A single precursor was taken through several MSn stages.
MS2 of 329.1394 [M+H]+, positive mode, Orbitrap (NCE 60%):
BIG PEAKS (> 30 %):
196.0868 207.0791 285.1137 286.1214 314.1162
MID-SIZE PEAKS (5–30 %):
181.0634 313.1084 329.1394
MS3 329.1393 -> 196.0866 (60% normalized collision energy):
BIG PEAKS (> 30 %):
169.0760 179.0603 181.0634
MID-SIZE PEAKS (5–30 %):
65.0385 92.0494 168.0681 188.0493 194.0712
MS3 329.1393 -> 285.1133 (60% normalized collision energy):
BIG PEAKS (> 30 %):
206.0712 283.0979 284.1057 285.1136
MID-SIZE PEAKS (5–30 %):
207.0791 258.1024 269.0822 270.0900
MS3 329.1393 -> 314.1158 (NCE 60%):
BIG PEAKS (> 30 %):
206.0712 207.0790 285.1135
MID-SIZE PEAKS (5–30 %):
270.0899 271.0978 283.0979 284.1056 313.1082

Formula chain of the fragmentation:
C20H17N4O+ -(C8H7NO)-> C12H10N3+
C20H17N4O+ -(C2H4O)-> C18H13N4+
C20H17N4O+ -(CH3)-> C19H14N4O+
{"formula": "C20H16N4O", "smiles": "COc1cccc(Nc2cc(C)c(C#N)c3nc4ccccc4n23)c1"}
